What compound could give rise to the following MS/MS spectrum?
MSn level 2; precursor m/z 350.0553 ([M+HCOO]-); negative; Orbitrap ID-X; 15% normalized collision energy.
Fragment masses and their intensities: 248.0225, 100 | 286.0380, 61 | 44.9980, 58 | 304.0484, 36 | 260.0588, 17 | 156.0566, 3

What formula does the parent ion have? C15H13ClN3O5-
Main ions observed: 304.0484 C14H11ClN3O3-; 286.0380 C14H9ClN3O2-; 260.0588 C13H11ClN3O-; 248.0225 C11H7ClN3O2-
Neutral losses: CH2O2 (formic acid from the adduct) to 304.0484
Molecular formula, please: C14H12ClN3O3
Which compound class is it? Imidazolidines
Anyone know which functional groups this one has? imide; alcohol; nitrile; urea; benzene ring; pyrrolidine; aryl chloride
Report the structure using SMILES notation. OC1CCN2C(=O)N(c3ccc(C#N)c(Cl)c3C)C(=O)C12
